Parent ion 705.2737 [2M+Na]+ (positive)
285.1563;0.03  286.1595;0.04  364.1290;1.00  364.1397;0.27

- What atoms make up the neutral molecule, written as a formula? C15H23N3O4S
- Instrument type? Bruker timsTOF Pro 2
- Which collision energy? 60 eV
- CCS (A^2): 244.9
